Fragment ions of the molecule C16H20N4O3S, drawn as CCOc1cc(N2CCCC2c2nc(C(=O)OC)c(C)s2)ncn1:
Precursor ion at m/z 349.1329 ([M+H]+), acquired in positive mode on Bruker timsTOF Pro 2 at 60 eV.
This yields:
big peaks [above 30% of base peak]: 164.083 [C8H10N3O+]
mid-size peaks [5-30%]: 70.066 [C4H8N+]; 95.025 [C4H3N2O+]; 120.045; 123.056 [C6H7N2O+]; 126.002 [C5H4NOS+]; 150.038 [C8H8NS+]; 178.033 [C9H8NOS+]
Ion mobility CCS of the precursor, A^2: 178.3
